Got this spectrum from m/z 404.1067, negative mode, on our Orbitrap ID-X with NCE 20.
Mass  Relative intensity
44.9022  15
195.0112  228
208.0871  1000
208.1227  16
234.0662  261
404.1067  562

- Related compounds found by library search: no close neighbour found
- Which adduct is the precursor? [M-H]-
- Which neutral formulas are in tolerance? C22H19N3O3S (-1.8 ppm), C24H20ClNO3 (+2.0 ppm), C15H24F4NO3PS (-2.7 ppm), C15H30ClFNO2PS2 (+2.9 ppm), C30H15NO (-3.4 ppm); 87 CHNOPSFCl formulas within 5 ppm
- What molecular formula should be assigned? C22H19N3O3S
- Identify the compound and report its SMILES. CCS(=O)(=O)c1ccccc1C(=O)Nc1ccccc1-c1nc2ccccc2[nH]1
